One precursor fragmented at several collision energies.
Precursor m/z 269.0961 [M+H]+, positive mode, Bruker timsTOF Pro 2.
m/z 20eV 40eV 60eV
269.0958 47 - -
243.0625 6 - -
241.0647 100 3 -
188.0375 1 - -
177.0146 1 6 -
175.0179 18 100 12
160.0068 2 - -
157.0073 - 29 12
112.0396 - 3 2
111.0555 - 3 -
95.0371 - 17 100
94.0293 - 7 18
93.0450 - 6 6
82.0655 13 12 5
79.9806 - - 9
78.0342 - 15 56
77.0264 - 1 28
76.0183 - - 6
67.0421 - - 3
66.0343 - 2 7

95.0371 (C5H5NO+) becomes the base peak at high energy, while 241.0647 (C10H13N2O3S+) holds that role at low energy.
Fragments: 241.0647 C10H13N2O3S+; 175.0179 C5H7N2O3S+; 157.0073 C5H5N2O2S+; 95.0371 C5H5NO+; 94.0293 C5H4NO+; 82.0655 C5H8N+; 78.0342 C5H4N+; 77.0264 C5H3N+
Formula: C12H16N2O3S
Smiles: c1cc(OCC)ncc1S(=O)(=O)NC1CC=CC1
